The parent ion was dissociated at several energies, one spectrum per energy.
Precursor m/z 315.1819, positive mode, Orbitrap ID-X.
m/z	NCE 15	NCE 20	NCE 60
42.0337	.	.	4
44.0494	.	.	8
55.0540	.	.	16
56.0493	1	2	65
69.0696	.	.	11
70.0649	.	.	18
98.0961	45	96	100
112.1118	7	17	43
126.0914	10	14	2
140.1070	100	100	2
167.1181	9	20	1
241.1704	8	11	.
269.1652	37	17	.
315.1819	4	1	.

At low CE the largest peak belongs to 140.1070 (C8H14NO+); by high CE, 98.0961 (C6H12N+) is largest.
ADDUCT	[M+H]+
FRAGMENTS	140.1070 C8H14NO+, 126.0914 C7H12NO+, 112.1118 C7H14N+, 98.0961 C6H12N+, 70.0649 C4H8N+, 69.0696 C5H9+, 56.0493 C3H6N+, 55.0540 C4H7+
FORMULA	C17H22N4O2
SMILES	CC1CCN(C(=O)Cn2cc(C(O)c3ccccc3)nn2)CC1
